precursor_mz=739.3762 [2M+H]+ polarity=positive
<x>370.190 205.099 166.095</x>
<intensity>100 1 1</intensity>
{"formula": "C16H27N5O3S", "precursor_ion": "C32H55N10O6S2+", "fragments": "370.190 C16H28N5O3S+", "smiles": "CC(C)c1nn(C)cc1NC(=O)N1CCCC(N2CCCS2(=O)=O)C1", "instrument": "Bruker timsTOF Pro 2", "collision_energy": "40 eV", "ccs": "270.8"}
